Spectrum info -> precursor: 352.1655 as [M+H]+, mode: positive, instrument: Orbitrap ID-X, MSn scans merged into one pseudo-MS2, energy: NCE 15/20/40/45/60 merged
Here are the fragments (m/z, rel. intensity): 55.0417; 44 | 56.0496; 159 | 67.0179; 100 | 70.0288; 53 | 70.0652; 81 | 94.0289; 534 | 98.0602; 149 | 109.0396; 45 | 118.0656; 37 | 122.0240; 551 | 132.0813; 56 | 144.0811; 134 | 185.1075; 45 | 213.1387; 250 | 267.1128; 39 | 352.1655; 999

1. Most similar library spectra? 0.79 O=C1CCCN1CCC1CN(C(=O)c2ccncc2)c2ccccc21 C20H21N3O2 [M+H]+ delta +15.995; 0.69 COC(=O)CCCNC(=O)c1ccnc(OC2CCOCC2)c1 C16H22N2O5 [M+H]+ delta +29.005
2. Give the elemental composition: C20H21N3O3
3. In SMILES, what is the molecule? O=C1CCCN1CCC1CN(C(=O)c2cc[nH]c(=O)c2)c2ccccc21
